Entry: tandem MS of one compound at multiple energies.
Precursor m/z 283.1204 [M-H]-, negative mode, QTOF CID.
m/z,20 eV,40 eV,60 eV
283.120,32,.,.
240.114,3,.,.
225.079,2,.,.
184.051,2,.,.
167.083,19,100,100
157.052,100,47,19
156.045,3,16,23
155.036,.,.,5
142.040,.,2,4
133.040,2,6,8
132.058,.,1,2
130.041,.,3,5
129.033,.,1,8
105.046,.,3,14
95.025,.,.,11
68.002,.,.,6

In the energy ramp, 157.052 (C8H5N4-) starts as the base peak and 167.083 (C8H11N2O2-) ends as it.
Which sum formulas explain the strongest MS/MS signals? 167.083 C8H11N2O2-, 157.052 C8H5N4-, 105.046 C6H5N2-, 95.025 C4H3N2O-
What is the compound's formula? C15H16N4O2
Can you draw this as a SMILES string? CC1(C)CCC(c2nc(-c3nccc4[nH]ccc34)no2)O1
